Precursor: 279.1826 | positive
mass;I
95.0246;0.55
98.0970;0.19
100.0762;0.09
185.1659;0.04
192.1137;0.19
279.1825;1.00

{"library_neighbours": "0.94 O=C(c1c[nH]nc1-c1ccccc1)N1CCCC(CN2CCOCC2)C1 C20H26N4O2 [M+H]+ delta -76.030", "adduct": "[M+H]+", "formula": "C14H22N4O2", "fragments": "192.1137 C10H14N3O+, 98.0970 C6H12N+, 95.0246 C4H3N2O+", "groups": "amide, tertiary amine, piperidine, morpholine, pyrazole", "smiles": "O=C(c1cn[nH]c1)N1CCCC(CN2CCOCC2)C1", "instrument": "Bruker timsTOF Pro 2", "collision_energy": "20/40/60 eV combined", "ccs": "162.8"}
